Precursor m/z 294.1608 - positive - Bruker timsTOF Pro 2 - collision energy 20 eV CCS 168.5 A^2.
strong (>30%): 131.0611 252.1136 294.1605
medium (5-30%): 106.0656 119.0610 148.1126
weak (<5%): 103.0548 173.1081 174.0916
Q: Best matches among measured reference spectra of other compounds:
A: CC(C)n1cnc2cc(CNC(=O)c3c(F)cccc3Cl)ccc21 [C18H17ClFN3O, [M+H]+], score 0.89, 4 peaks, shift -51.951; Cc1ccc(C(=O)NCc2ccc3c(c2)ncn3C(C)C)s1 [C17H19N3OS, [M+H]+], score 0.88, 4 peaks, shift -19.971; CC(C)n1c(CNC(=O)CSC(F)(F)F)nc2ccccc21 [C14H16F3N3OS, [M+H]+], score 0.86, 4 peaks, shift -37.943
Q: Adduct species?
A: [M+H]+
Q: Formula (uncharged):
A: C18H19N3O
Q: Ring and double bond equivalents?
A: 11
Q: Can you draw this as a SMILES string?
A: CC(C)N(C(=O)Cn1ncc2ccccc21)c1ccccc1
